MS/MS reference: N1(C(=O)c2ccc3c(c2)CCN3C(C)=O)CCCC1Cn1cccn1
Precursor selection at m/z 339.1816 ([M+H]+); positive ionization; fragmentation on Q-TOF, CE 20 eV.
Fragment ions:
- MZ 146.061 INT 21
- MZ 151.076 INT 211
- MZ 188.071 INT 999
- MZ 271.144 INT 265
- MZ 339.181 INT 178
